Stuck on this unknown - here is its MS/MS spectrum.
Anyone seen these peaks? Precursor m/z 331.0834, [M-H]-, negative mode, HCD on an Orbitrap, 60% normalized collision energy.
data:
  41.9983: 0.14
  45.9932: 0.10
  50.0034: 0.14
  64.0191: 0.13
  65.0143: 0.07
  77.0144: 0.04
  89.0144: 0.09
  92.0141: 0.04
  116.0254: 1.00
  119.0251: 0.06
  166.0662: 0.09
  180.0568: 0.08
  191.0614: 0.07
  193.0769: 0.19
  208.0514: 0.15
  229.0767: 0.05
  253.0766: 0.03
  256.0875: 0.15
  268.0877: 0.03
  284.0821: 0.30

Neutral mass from [M-H]-: 331.0834 + 1.0073 = 332.0907 Da.
Of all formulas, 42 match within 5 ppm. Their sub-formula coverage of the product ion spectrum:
C18H12N4O3 -0.8 ppm, 100%
C9H14FN8O3P -1.1 ppm, 100%
C12H13N8O2P +2.3 ppm, 93%
Equal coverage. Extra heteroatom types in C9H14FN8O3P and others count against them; C18H12N4O3 stands (-0.8 ppm, RDBE 15).
Can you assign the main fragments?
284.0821 C18H10N3O-, loss of HNO2
256.0875 C17H10N3-, loss of CHNO3
208.0514 C12H6N3O-, loss of C6H5NO2
180.0568 C11H6N3-, loss of C7H5NO3
166.0662 C12H8N-, loss of C6H3N3O3
119.0251 C6H3N2O-, loss of C12H8N2O2
116.0254 C6H2N3-, loss of C12H9NO3
89.0144 C5HN2-, loss of C13H10N2O3
45.9932 NO2-, loss of C18H11N3O
Likely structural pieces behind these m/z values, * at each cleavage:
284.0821 *c1ccc(Nc2ccccc2-c2ccccc2)c2nonc12
208.0514 *c1ccccc1Nc1ccc(*)c2nonc12
166.0662 *Nc1ccccc1-c1ccccc1
119.0251 *c1ccc(*)c2nonc12
Conclusion: 10074-G5, C18H12N4O3, O=[N+]([O-])c1ccc(Nc2ccccc2-c2ccccc2)c2nonc12.
